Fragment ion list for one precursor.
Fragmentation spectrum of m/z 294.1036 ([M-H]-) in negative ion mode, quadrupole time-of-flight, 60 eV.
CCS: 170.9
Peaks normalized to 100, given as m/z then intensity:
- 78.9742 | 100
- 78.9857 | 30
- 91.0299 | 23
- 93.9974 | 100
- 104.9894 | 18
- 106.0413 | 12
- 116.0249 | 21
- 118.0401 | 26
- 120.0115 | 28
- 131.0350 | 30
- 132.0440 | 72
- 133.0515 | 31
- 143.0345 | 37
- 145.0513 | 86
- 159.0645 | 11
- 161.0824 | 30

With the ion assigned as [M-H]-, the free molecule has mass 294.1036 + 1.0073 = 295.1109.
Got 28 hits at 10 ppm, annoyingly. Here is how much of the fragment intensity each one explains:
C12H17N5O2S +2.0 ppm, 98%
C10H19FN3O4P +3.9 ppm, 79%
C13H18N3O3P +7.8 ppm, 95%
For C12H17N5O2S, m/z 78.9857 corresponds to CH3O2S-; C13H18N3O3P offers no such fragment.
We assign C12H17N5O2S, which fits the MS/MS peaks best (+2.0 ppm; RDBE = 7).
Breaking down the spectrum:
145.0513 C7H5N4-, loss of C5H11NO2S
143.0345 C7H3N4-, loss of C5H13NO2S
133.0515 C6H5N4-, loss of C6H11NO2S
93.9974 CH4NO2S-, loss of C11H12N4
78.9742 HNO2S-, loss of C12H15N4
Give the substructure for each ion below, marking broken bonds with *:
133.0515 *N(*)c1ncnc2[nH]ccc12
93.9974 *NS(C)(=O)=O
78.9742 *NS(*)(=O)=O
The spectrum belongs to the C12H17N5O2S compound CS(=O)(=O)NC1CCN(c2ncnc3[nH]ccc23)CC1.
